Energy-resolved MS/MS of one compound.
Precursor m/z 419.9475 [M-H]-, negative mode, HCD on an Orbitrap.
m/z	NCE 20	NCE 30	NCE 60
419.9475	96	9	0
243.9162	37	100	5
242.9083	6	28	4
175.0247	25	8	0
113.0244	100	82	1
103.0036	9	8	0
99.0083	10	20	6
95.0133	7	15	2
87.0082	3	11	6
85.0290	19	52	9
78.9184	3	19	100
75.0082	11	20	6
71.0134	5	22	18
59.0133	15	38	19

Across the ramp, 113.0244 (C5H5O3-) is the base peak at the low end and 78.9184 (Br-) at the high end.
1. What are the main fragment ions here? 243.9162 C8H4BrClNO-, 175.0247 C6H7O6-, 113.0244 C5H5O3-, 99.0083 C4H3O3-, 95.0133 C5H3O2-, 87.0082 C3H3O3-, 85.0290 C4H5O2-, 78.9184 Br-
2. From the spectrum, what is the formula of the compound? C14H13BrClNO7
3. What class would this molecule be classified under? Organooxygen compounds / Carbohydrates and carbohydrate conjugates
4. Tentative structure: O(c1c[nH]c2ccc(Br)c(Cl)c12)C1OC(C(=O)O)C(O)C(O)C1O
